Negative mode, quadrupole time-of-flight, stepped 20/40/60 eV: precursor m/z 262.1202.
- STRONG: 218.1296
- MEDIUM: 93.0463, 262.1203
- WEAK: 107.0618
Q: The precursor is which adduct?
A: [M-H]-
Q: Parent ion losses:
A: CO2 (carbon dioxide) to 218.1296
Q: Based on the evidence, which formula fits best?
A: C13H17N3O3
Q: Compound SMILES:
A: Cc1nccnc1C(=O)N1CCCCC1CC(=O)O
